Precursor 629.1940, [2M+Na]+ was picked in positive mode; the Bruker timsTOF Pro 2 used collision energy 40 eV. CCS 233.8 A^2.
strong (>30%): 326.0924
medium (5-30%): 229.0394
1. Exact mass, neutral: 303.1019
2. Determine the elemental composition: C15H14FN3O3
